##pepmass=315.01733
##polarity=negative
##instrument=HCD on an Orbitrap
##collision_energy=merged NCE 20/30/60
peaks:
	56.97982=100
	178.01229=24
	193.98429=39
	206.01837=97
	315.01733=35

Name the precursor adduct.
[M-H]-
So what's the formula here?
C14H9FN4S2
Determine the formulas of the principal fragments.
206.01837 C9H5FN3S-; 56.97982 C2HS-
SMILES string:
c1ccsc1C1=Nn2c(nnc2-c2ccc(F)cc2)SC1
